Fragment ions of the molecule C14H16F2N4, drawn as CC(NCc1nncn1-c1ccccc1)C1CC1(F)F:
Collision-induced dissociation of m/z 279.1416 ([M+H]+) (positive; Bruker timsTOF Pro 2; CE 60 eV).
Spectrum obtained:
- intense [> 30 %]: 77.0397 [C6H5+], 146.0719 [C8H8N3+]
- moderate [5–30 %]: 77.0208 [C3H3F2+], 91.0551, 92.0512 [C6H6N+], 104.0503, 117.0583, 119.0616
- faint [≤ 5 %]: 90.0473
